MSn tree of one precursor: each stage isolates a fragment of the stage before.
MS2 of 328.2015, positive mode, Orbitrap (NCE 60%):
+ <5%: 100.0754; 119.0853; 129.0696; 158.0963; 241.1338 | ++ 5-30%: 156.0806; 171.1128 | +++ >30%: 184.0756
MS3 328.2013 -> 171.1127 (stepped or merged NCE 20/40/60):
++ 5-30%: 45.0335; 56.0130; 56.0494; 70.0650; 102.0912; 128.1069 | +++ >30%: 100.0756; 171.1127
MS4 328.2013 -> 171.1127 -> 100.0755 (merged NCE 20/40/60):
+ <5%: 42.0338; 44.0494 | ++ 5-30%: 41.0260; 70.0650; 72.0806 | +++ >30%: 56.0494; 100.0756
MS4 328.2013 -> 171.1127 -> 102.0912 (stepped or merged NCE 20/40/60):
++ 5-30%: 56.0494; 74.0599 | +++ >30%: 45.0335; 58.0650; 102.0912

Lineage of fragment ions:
C19H26N3O2+ -(C11H11N)-> C8H15N2O2+ -(C3H5NO)-> C5H10NO+
C19H26N3O2+ -(C11H11N)-> C8H15N2O2+ -(C3H3NO)-> C5H12NO+
Question: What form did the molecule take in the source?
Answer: [M+H]+
Question: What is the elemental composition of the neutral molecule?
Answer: C19H25N3O2
Question: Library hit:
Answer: 1-METHYL-N-[3-(MORPHOLIN-4-YL)PROPYL]-4-PHENYL-1H-PYRROLE-2-CARBOXAMIDE
Question: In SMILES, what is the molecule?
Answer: C1CN(CCCNC(=O)c2cc(-c3ccccc3)cn2C)CCO1
